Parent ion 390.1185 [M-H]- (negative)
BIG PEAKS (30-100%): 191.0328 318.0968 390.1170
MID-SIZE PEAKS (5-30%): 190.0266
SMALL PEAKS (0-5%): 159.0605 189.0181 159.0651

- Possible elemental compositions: C20H22FNO4S (+1.1 ppm), C13H17ClF3N9 (+2.6 ppm), C12H26FN3O6S2 (+2.7 ppm), C16H22FNO9 (-5.3 ppm), C18H22ClN5OS (+6.2 ppm); 123 CHNOPSFCl formulas within 10 ppm
- Formula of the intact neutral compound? C20H22FNO4S
- Parent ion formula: C20H21FNO4S-
- Fragment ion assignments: 318.0968 C17H17FNO2S-, 191.0328 C11H8FS-, 189.0181 C11H6FS-
- Write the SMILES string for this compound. Cc1sc(C(=O)N(CCC(=O)O)C2CCOCC2)cc1-c1ccc(F)cc1
- MS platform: Bruker timsTOF Pro 2
- CE: stepped 20/40/60 eV
- Collision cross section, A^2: 205.4
